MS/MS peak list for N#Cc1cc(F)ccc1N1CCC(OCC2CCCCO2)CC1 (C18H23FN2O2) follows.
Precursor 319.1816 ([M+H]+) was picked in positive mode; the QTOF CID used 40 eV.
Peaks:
high (>30%):
149.051
mid (5-30%):
81.070, 147.036, 175.068, 186.072, 203.098
low (<5%):
122.040, 148.050, 161.057, 174.068, 185.064
Collision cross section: 169.1
